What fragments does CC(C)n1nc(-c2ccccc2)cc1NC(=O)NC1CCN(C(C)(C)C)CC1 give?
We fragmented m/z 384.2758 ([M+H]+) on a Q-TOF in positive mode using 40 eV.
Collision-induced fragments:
84.082 99 C5H10N+
101.108 35 C5H13N2+
127.088 324 C6H11N2O+
160.088 134 C9H10N3+
183.151 132 C10H19N2O+
186.067 999 C10H8N3O+
202.135 149 C12H16N3+
228.114 495 C13H14N3O+
Collision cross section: 206.7
